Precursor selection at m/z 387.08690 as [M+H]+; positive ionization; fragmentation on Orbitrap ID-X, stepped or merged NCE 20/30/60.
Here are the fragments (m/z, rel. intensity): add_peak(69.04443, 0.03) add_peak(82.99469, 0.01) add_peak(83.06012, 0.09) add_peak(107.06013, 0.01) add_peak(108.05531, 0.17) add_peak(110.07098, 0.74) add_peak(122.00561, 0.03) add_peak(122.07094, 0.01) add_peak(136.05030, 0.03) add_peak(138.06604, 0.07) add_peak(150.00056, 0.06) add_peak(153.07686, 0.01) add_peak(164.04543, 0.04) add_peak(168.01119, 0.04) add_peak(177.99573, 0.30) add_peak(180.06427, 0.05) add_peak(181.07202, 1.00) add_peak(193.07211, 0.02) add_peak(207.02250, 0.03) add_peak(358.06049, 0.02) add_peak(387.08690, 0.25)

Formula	C16H14N6O4S
Smiles	Cn1ccnc1C1(CNC(=O)c2cc3cc[nH]c(=O)c3s2)NC(=O)NC1=O
